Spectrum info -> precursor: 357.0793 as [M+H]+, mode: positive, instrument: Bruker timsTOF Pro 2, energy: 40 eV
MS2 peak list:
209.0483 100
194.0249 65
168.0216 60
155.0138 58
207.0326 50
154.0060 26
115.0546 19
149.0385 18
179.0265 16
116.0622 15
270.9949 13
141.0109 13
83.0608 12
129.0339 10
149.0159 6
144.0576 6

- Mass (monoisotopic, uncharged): 356.0710
- m/z 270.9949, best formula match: C10H8ClN2O3S+
- Anyone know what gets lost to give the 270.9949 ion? C4H10N2
- What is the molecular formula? C14H17ClN4O3S
- Give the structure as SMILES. N1(S(=O)(=O)c2cnn(-c3cc(Cl)ccc3OC)c2)CCC(N)C1
